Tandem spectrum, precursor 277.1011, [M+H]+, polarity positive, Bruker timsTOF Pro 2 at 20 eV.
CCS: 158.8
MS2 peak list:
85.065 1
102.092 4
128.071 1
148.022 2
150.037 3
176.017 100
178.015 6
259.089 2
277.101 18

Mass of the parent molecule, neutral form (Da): 276.0932. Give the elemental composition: C14H16N2O2S. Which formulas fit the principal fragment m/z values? 176.017 C9H6NOS+, 150.037 C8H8NS+, 102.092 C5H12NO+. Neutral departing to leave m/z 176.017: C5H11NO. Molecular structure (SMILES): C1CCC(CNC(=O)c2sccc2-n2cccc2)O1. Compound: N-[(oxolan-2-yl)methyl]-3-(1H-pyrrol-1-yl)thiophene-2-carboxamide.
